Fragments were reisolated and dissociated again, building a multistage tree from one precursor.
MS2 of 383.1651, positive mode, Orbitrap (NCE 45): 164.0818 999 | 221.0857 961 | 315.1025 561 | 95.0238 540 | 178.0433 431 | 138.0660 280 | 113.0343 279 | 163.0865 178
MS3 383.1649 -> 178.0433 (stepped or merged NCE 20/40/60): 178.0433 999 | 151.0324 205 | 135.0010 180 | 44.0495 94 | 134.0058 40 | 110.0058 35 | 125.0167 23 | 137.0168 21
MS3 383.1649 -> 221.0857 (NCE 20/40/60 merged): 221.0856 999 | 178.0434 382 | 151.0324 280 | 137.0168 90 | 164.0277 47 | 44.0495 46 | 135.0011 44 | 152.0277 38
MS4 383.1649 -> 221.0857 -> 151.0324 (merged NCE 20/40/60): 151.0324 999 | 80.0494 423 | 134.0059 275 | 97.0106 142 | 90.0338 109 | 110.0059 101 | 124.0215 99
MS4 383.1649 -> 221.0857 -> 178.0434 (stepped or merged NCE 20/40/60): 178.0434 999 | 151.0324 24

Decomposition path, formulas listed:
C19H23N6OS+ -(C11H15N3O)-> C8H8N3S+
C19H23N6OS+ -(C9H10N2O)-> C10H13N4S+ -(C2H5N)-> C8H8N3S+
Question: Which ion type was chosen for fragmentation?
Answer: [M+H]+
Question: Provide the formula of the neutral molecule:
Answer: C19H22N6OS
Question: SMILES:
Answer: O=C(c1ccnn1C1CCCC1)N1CCN(c2ncnc3ccsc23)CC1
